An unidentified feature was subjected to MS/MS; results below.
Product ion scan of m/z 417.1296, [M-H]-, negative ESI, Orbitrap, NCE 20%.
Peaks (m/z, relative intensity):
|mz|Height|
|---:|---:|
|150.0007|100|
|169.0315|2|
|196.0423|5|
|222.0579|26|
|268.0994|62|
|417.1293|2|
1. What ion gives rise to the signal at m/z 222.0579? C11H12NO2S-
2. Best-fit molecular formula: C21H26N2O3S2
3. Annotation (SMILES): c12sc(NC(=S)NCc3ccccc3)c(C(=O)OCC)c1CC(C)(CC)OC2
